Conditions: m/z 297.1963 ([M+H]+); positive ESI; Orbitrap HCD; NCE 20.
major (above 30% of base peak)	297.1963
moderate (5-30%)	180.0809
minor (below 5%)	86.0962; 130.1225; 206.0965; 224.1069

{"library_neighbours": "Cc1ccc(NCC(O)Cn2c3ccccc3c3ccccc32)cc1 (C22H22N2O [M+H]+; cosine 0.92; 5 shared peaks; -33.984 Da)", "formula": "C19H24N2O", "fragments": "206.0965 C15H12N+, 180.0809 C13H10N+, 130.1225 C7H16NO+, 86.0962 C5H12N+", "rdbe": "9", "smiles": "CCN(CC)CC(O)Cn1c2ccccc2c2ccccc21"}
